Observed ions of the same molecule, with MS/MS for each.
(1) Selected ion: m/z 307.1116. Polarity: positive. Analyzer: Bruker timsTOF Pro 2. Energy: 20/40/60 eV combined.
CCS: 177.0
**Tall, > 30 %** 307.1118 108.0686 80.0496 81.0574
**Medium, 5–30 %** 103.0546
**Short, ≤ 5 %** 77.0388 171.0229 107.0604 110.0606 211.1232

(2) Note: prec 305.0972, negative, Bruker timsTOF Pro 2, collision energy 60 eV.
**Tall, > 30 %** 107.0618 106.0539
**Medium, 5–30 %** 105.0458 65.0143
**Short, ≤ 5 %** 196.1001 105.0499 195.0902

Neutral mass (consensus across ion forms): 306.1043 from 307.1116 as [M+H]+, 306.1045 from 305.0972 as [M-H]-
- Elemental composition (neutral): C15H18N2O3S
- Major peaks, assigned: from the [M+H]+ precursor, 108.0686 C6H8N2+, 107.0604 C6H7N2+, 103.0546 C8H7+, 80.0496 C5H6N+, 77.0388 C6H5+
- Elucidated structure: COCCc1ccc(S(=O)(=O)Nc2ccnc(C)c2)cc1
- Record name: 4-(2-methoxyethyl)-N-(2-methylpyridin-4-yl)benzene-1-sulfonamide
